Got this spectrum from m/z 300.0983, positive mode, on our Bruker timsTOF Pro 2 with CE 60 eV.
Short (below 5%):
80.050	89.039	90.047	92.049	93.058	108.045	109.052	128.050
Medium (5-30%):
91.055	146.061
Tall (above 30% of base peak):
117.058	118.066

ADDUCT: [M+H]+
FORMULA: C15H13N3O4
SMILES: O=C(Nc1ccc(O)c([N+](=O)[O-])c1)C1CC1c1cccnc1
